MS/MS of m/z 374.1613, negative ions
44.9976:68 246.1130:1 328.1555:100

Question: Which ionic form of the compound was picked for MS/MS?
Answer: [M+HCOO]-
Question: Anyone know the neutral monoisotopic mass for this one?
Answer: 329.1627
Question: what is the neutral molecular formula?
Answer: C19H23NO4
Question: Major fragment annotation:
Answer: 328.1555 C19H22NO4-
Question: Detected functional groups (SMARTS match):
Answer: amide; alcohol; benzene ring; furan
Question: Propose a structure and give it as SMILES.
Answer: Cc1ccc(C(O)CNC(=O)C2(c3ccccc3)CCOCC2)o1
Question: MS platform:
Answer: Orbitrap ID-X
Question: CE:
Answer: NCE 15%
